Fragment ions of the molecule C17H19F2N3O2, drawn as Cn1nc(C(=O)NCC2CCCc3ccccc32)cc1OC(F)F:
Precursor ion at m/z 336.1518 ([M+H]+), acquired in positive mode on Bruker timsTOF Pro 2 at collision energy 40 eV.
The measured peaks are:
91.0545 19 C7H7+
103.0548 3 C8H7+
105.0703 14 C8H9+
115.0547 5 C9H7+
116.0620 3
117.0703 50 C9H9+
125.0350 13 C5H5N2O2+
128.0620 2 C5H7FN3+
129.0701 4 C10H9+
130.0782 15 C5H9FN3+
143.0861 10 C11H11+
145.1018 100
175.0318 44 C6H5F2N2O2+
CCS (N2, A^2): 174.1
